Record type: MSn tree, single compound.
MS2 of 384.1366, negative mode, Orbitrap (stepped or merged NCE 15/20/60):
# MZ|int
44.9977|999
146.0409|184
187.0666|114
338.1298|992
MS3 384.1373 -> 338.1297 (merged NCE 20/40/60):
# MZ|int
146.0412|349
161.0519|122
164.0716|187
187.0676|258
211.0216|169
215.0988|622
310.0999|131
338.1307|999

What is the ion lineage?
C20H19FN3O4- -(CH2O2)-> C19H17FN3O2-
In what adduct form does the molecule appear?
[M+HCOO]-
So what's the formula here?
C19H18FN3O2
SMILES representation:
O=C(NCc1ccco1)C1CCCN1c1ccnc2c(F)cccc12
